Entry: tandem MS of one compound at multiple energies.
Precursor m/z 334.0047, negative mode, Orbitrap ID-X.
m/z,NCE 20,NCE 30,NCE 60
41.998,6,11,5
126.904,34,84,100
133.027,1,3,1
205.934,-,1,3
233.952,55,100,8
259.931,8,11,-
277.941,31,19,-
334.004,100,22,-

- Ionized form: [M-H]-
- Determine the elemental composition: C10H14IN3O2
- Suggested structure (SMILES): CC(C)(C)OC(=O)N1Cc2[nH]nc(I)c2C1
